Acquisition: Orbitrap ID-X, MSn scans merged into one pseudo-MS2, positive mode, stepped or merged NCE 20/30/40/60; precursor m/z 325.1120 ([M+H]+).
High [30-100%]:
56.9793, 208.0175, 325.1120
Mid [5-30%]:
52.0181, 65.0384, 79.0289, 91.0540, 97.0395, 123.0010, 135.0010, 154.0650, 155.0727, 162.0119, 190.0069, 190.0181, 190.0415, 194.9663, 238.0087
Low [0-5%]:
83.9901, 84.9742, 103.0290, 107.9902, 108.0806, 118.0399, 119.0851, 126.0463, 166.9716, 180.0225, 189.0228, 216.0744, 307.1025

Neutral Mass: 324.1045
Precursor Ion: C17H17N4OS+
Fragments: 155.0727 C11H9N+, 154.0650 C11H8N+, 91.0540 C7H7+
Formula: C17H16N4OS
Rdbe: 12
Groups: urea; pyridine; thiophene
Smiles: O=C(Nc1cccs1)N1CCn2cccc2C1c1ccncc1
